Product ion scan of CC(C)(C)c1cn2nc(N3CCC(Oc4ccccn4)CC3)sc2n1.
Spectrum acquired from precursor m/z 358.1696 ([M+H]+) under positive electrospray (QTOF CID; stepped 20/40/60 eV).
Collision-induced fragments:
358.171 100 C18H24N5OS+
263.133 41 C13H19N4S+
209.086 34 C9H13N4S+
115.033 15
155.065 12
153.024 8 C5H5N4S+
109.077 7
207.071 7 C9H11N4S+
126.038 5
96.045 4 C5H6NO+
222.106 3 C11H16N3S+
140.041 3
114.038 3
141.048 3
204.150 2
Ion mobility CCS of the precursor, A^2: 195.3
